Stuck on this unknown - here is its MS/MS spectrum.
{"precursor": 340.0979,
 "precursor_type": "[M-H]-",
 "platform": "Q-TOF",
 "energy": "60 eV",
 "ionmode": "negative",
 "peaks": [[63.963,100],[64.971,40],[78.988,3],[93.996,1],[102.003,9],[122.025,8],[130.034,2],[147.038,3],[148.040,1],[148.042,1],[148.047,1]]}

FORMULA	C14H19N3O5S
SMILES	O=C(NCCS(=O)(=O)NCC1CCC1)c1ccc([N+](=O)[O-])cc1
